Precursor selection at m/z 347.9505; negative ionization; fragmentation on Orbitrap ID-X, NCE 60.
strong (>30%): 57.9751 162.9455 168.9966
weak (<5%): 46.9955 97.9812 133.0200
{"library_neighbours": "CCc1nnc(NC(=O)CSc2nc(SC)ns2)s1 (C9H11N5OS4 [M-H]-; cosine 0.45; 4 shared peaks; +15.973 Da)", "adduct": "[M-H]-", "formula": "C11H9ClFN3OS3", "smiles": "CSc1nsc(SCC(=O)Nc2ccc(F)c(Cl)c2)n1"}
